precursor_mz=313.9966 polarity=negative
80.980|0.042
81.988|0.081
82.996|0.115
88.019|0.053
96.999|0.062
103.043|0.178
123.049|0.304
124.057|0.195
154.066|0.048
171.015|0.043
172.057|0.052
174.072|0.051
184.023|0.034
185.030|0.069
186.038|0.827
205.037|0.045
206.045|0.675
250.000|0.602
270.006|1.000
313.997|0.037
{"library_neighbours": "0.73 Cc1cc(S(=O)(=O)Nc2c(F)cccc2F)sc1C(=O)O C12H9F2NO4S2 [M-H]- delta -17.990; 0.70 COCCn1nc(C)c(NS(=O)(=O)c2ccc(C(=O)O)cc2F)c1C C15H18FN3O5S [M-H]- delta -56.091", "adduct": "[M-H]-", "formula": "C12H10FNO4S2", "rdbe": "8", "smiles": "c1cc(S(=O)(=O)Nc2c(F)ccc(C)c2C(=O)O)cs1", "instrument": "Orbitrap ID-X, MSn scans merged into one pseudo-MS2", "collision_energy": "merged NCE 20/30/40/60"}
